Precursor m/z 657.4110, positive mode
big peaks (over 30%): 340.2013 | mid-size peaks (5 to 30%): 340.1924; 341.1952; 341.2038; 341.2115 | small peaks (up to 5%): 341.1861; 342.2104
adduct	[2M+Na]+
formula	C18H27N3O2
instrument	Bruker timsTOF Pro 2
collision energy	40 eV
ccs	254.2
